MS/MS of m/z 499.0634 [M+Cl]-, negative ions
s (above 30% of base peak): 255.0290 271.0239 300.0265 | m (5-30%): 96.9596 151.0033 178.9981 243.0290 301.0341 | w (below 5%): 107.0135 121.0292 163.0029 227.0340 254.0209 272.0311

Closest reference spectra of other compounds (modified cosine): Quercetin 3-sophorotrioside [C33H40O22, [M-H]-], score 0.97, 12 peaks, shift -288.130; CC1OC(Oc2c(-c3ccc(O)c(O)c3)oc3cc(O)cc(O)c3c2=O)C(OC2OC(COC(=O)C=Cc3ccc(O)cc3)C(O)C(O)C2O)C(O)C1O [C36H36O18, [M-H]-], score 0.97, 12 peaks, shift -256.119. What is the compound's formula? C21H20O12. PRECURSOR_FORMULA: C21H20ClO12-. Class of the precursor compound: Flavonoids / Flavonoid glycosides. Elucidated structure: O=c1c(OC2OC(CO)C(O)C(O)C2O)c(-c2ccc(O)c(O)c2)oc2cc(O)cc(O)c12. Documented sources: Hypericum perforatum, Malus pumila, Malus domestica and 1007 more. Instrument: Orbitrap ID-X. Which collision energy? 60% (normalized).
